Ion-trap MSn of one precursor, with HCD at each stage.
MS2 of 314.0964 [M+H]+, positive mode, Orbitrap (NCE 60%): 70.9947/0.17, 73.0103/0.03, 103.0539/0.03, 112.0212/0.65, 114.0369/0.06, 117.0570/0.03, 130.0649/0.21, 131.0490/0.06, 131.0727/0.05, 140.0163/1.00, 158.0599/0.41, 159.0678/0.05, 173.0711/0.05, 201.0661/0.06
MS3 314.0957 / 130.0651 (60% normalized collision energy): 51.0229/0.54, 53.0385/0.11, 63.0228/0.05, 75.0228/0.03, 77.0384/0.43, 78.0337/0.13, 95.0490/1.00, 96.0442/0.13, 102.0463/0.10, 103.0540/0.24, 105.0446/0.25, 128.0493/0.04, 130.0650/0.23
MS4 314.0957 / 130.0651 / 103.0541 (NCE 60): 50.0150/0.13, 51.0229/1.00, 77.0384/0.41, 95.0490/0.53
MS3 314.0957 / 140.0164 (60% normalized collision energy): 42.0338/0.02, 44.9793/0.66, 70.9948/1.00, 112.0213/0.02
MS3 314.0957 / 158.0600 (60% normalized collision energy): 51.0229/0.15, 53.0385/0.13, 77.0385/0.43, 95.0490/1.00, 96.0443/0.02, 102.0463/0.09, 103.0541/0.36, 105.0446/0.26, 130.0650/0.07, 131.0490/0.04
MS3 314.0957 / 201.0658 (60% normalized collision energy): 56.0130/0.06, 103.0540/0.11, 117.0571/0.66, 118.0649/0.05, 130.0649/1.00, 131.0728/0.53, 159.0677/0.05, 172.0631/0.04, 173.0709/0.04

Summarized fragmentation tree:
C16H16N3O2S+, minus C7H8N2O2S gives C9H8N+, minus CHN gives C8H7+
C16H16N3O2S+, minus C10H10N2O gives C6H6NOS+
C16H16N3O2S+, minus C6H8N2OS gives C10H8NO+
C16H16N3O2S+, minus C5H7NS gives C11H9N2O2+
1. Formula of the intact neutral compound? C16H15N3O2S
2. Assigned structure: Cc1nc(C)c(C(=O)NCc2ccc(-c3ccco3)nc2)s1
